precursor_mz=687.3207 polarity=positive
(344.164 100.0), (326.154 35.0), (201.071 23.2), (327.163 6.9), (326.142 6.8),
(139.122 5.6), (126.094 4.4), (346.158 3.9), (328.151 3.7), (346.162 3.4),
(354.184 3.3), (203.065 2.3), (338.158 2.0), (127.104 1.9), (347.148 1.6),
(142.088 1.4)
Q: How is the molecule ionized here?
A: [2M+H]+
Q: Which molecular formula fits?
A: C15H25N3O4S
Q: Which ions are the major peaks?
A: 139.122 C8H15N2+
Q: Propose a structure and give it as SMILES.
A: CCCCn1cc(S(=O)(=O)N2CCCC(CC(=O)O)C2)c(C)n1
Q: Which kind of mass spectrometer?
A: Bruker timsTOF Pro 2
Q: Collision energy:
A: 40 eV
Q: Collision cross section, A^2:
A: 260.2
